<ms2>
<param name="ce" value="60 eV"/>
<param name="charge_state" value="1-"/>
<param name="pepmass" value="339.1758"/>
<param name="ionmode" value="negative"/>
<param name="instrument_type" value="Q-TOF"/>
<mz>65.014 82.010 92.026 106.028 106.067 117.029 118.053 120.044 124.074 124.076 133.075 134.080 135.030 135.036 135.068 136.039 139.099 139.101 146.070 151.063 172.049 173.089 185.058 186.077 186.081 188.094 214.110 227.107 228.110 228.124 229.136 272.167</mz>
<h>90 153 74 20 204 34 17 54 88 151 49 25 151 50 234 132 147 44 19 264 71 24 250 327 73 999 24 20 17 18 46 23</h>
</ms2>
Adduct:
[M-H]-
Monoisotopic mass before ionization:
340.1823
Main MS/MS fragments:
151.063 C6H7N4O-, 139.099 C6H11N4-, 135.036 C7H4FN2-, 106.067 C7H8N-, 65.014 C3HN2-
Mass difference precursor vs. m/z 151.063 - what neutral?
C9H14F2N2
Formula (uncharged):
C15H22F2N6O
Which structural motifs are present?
amide, pyrazole
Tentative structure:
CC(C)Cn1ncc(C(=O)Nc2nc(C(C)C)nn2C)c1C(F)F
